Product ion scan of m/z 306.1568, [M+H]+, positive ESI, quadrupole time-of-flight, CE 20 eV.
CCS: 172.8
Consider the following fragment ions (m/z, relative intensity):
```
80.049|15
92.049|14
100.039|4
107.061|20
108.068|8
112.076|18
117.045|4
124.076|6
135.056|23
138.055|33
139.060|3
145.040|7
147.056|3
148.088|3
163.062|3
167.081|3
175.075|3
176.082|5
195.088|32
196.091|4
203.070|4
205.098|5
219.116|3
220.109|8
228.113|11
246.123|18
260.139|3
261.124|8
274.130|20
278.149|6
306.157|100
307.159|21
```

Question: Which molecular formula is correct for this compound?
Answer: C14H19N5O3
Question: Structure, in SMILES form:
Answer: COC1CN(C(=O)c2cc(C(C)C)on2)CC1c1c[nH]nn1
